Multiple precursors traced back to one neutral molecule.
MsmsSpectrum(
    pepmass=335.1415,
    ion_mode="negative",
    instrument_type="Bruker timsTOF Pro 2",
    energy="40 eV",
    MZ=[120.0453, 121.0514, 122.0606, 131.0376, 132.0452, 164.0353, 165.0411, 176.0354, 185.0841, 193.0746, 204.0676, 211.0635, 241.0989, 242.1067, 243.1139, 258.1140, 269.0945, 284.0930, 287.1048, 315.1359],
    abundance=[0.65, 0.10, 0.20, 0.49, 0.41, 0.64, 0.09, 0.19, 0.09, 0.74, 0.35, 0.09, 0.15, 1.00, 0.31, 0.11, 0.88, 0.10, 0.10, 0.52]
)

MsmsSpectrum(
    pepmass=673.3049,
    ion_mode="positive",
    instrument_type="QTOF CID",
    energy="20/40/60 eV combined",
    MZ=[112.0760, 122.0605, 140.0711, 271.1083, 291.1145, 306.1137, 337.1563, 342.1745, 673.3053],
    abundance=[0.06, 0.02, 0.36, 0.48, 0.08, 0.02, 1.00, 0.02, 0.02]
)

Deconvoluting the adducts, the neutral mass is 336.1488 from 335.1415 as [M-H]-; 336.1488 from 673.3049 as [2M+H]+.
1. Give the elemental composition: C17H21FN2O4
2. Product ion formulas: from the [2M+H]+ precursor, 337.1563 C17H22FN2O4+, 291.1145 C15H16FN2O3+, 271.1083 C15H15N2O3+, 140.0711 C7H10NO2+, 112.0760 C6H10NO+
3. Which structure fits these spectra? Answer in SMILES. C1C(=O)N(C)CCC1C(=O)Nc1cc(C(=O)OCC)c(C)cc1F
